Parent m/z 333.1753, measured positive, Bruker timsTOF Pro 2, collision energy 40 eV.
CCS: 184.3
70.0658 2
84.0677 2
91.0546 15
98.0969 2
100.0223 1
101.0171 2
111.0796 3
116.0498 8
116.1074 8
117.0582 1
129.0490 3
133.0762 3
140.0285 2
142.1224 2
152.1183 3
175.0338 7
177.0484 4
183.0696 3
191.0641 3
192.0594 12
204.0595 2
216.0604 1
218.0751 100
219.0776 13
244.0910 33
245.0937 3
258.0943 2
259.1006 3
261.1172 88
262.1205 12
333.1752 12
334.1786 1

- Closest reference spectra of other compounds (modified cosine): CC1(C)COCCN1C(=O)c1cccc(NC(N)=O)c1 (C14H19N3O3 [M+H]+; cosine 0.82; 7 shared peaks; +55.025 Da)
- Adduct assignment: [M+H]+
- Anyone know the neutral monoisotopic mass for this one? 332.1671
- Molecular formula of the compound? C17H24N4OS
- Best-matching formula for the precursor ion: C17H25N4OS+
- Do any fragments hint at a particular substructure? 91.0546 = benzyl/tropylium
- Name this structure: 2-[4-(5-benzyl-1,3,4-thiadiazol-2-yl)piperazin-1-yl]butan-1-ol
- Tentative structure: CCC(CO)N1CCN(c2nnc(Cc3ccccc3)s2)CC1
